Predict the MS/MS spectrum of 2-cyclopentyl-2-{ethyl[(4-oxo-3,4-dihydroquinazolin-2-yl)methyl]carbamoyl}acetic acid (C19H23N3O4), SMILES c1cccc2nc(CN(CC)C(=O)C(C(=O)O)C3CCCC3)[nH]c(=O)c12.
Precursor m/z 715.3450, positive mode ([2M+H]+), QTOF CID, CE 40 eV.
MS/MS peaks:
- big peaks, > 30 %: 204.1136 / 314.1869
- mid-size peaks, 5–30 %: 296.1745
Collision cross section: 252.6
